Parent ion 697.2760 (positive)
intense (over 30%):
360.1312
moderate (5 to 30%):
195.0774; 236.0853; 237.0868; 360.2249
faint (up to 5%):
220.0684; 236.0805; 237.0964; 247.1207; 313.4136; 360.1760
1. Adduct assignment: [2M+Na]+
2. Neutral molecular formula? C19H19N3O3
3. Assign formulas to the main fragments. 360.1312 C19H19N3NaO3+; 236.0805 C12H11N3NaO+
4. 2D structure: COc1ccc(OCC(=O)Nc2cccc(-c3nccn3C)c2)cc1
5. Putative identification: 2-(4-methoxyphenoxy)-N-[3-(1-methyl-1H-imidazol-2-yl)phenyl]acetamide
6. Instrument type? Bruker timsTOF Pro 2
7. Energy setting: 20/40/60 eV combined
8. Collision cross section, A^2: 265.8
